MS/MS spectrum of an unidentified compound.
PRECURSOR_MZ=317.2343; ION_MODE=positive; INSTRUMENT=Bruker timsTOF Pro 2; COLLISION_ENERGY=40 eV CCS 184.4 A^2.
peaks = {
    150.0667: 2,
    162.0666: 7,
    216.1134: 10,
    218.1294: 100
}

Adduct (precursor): [M+H]+. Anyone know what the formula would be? C18H28N4O. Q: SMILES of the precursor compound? CN(CC1CCC1)C(=O)NCc1ccnc(N2CCCCC2)c1.
